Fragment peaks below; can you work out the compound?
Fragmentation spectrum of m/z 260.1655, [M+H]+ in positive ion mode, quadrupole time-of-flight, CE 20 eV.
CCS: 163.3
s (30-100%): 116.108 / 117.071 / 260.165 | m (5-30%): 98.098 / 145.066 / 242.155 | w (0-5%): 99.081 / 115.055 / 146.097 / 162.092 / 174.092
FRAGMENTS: 117.071 C9H9+; 116.108 C6H14NO+; 98.098 C6H12N+
FORMULA: C16H21NO2
SMILES: CC1(CO)CCCN1C(=O)C1Cc2ccccc2C1
